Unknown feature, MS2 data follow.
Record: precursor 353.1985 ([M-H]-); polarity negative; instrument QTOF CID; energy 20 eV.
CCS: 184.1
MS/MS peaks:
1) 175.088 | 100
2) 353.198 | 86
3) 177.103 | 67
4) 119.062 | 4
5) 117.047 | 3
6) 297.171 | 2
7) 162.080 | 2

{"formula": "C20H26N4O2", "smiles": "CCc1nn(C)c(CC)c1CC(=O)N1CC(C)C(=O)Nc2ccccc21"}
